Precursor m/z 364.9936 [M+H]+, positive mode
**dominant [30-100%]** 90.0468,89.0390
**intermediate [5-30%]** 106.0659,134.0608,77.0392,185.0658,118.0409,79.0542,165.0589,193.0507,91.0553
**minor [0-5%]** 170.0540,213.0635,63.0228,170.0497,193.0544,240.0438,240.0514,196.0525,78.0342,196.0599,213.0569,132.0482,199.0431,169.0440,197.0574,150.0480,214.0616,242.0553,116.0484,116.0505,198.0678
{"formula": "C15H10BrFN2O3", "precursor_ion": "C15H11BrFN2O3+", "smiles": "NC(=O)c1cccc(Cn2c(=O)oc3cc(F)c(Br)cc32)c1", "instrument": "Bruker timsTOF Pro 2", "collision_energy": "60 eV", "ccs": "177.9"}
